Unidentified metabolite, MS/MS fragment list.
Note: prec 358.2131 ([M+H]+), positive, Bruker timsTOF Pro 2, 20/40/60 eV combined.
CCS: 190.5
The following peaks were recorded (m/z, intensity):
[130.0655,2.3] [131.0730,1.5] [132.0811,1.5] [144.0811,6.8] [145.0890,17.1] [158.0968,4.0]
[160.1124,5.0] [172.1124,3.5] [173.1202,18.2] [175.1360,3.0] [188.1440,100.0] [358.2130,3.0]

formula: C20H27N3O3
smiles: COC1(c2nnc(CN3CCCc4cccc(C(C)C)c43)o2)CCOC1
